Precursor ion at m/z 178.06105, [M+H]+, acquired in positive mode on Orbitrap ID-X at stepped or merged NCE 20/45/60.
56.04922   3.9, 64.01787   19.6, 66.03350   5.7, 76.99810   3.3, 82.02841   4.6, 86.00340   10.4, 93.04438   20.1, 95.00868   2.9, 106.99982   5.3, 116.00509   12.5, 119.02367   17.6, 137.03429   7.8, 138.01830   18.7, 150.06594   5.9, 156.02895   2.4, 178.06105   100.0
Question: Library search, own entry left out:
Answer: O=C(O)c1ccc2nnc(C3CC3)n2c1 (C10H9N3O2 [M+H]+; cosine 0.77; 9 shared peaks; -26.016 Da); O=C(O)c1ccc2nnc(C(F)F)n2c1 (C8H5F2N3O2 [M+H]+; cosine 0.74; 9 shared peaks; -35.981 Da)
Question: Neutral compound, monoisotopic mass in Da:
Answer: 177.0538
Question: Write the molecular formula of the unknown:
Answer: C8H7N3O2
Question: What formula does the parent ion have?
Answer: C8H8N3O2+
Question: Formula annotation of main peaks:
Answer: 150.06594 C7H8N3O+
Question: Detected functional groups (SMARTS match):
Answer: carboxylic acid, pyridine
Question: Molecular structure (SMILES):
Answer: Cc1nnc2ccc(C(=O)O)cn12
